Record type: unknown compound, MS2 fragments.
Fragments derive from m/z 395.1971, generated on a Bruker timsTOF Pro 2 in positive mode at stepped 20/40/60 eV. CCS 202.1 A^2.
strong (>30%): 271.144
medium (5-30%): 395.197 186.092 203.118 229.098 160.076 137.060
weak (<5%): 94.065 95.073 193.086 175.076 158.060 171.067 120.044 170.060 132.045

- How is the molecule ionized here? [M+H]+
- Which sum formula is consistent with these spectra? C23H26N2O4
- Deduced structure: COc1ccc(OCCCC(=O)N2CCC(c3nc4ccccc4o3)CC2)cc1
